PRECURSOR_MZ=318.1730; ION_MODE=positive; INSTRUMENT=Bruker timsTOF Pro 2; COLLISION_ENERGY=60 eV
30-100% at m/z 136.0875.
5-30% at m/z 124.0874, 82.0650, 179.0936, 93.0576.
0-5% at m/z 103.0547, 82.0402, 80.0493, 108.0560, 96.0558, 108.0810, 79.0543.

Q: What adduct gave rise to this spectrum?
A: [M+H]+
Q: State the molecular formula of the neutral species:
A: C16H20FN5O
Q: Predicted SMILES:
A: O=C(NCCc1cccc(F)c1)NCc1nnc2n1CCCC2
